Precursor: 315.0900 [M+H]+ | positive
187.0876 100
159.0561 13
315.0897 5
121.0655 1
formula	C17H15ClN2O2
groups	benzene ring; aryl chloride
smiles	O=c1c2ccccc2cnn1CCCOc1ccc(Cl)cc1
instrument	Bruker timsTOF Pro 2
collision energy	20 eV
ccs	170.8
